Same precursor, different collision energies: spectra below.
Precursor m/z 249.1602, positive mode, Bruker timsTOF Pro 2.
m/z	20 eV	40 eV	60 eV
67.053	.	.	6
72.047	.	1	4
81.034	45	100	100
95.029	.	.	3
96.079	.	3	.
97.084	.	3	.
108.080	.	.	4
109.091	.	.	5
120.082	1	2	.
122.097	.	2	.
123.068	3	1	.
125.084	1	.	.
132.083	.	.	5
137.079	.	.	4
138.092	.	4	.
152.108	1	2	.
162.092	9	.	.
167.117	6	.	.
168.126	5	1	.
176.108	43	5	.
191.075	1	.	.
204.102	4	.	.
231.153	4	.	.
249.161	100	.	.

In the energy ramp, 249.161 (C14H21N2O2+) starts as the base peak and 81.034 (C5H5O+) ends as it.
So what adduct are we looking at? [M+H-H2O]+. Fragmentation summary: 176.108 C11H14NO+; 81.034 C5H5O+. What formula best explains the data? C14H22N2O3. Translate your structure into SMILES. CN(C)C(=O)CC1(O)CCCN(Cc2ccco2)C1.
